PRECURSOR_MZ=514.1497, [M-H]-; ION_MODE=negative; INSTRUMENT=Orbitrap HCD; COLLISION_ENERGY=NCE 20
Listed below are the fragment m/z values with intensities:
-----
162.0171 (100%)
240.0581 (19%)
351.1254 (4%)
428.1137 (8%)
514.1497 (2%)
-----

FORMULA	C27H25ClF3N3O2
FRAGMENTS	351.1254 C21H20ClN2O-, 162.0171 C6H3F3NO-
CLASS	Phenylpropanoids and polyketides > Stilbenes
SMILES	CC(NC(=O)C(C)(C)Oc1ccc(C(F)(F)F)cn1)C(Cc1ccc(Cl)cc1)c1cccc(C#N)c1
